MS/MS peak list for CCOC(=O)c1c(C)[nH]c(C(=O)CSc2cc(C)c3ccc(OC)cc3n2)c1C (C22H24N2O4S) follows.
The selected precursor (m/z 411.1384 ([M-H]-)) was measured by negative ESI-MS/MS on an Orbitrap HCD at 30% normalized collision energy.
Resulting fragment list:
strong (>30%): 204.0479 [C11H10NOS-] 218.0636 [C12H12NOS-]
medium (5-30%): 166.0866 [C9H12NO2-] 188.0704 203.0401
weak (<5%): 216.0483 [C12H10NOS-]
